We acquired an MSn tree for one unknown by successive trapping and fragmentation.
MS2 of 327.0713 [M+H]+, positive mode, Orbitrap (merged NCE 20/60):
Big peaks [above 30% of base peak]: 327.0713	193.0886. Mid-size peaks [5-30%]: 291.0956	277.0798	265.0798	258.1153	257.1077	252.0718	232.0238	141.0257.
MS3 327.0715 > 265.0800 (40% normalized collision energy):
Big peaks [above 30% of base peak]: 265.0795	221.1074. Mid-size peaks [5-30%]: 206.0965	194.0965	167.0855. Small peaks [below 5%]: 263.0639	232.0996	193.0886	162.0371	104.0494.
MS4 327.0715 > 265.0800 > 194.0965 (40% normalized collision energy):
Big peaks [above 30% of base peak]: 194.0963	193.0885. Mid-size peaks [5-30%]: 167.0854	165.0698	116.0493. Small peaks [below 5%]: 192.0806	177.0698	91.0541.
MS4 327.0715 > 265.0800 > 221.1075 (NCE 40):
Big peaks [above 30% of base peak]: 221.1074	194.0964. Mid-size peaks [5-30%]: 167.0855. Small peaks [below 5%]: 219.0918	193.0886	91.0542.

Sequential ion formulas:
C18H16ClN2S+ -(C2H3Cl)-> C16H13N2S+ -(CS)-> C15H13N2+
FORMULA	C18H15ClN2S
SMILES	ClC1CSc2nc(-c3ccccc3)c(-c3ccccc3)n2C1
